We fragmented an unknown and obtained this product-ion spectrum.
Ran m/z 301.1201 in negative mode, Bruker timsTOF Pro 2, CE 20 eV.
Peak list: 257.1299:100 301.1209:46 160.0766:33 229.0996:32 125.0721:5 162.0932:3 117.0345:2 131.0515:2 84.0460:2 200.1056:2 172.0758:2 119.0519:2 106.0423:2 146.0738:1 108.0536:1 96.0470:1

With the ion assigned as [M-H]-, the free molecule has mass 301.1201 + 1.0073 = 302.1274.
Tolerance 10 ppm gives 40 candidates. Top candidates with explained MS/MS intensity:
C9H18N8O2S +0.1 ppm, 100%
C16H18N2O4 +2.4 ppm, 100%
C11H19ClN6O2 +5.2 ppm, 99%
C10H19N6O3P +5.8 ppm, 100%
C9H15FN8O3 +7.5 ppm, 100%
Coverage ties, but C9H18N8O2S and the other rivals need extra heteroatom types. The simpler C16H18N2O4 is right (+2.4 ppm; RDBE 9).
Proposed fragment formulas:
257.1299 C15H17N2O2-, loss of carbon dioxide (CO2)
229.0996 C13H13N2O2-, loss of C3H4O2
160.0766 C10H10NO-, loss of C6H7NO3
125.0721 C6H9N2O-, loss of C10H8O3
Bond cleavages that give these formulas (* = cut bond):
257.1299 *C1CCC(C(=O)N(C)Cc2cc3ccccc3o2)N1
229.0996 *CC(N*)C(=O)N(C)Cc1cc2ccccc2o1
160.0766 *N(C)Cc1cc2ccccc2o1
125.0721 *C1CCC(C(=O)N(*)C)N1
Output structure CN(Cc1cc2ccccc2o1)C(=O)C1CCC(C(=O)O)N1, formula C16H18N2O4.
Stereochemistry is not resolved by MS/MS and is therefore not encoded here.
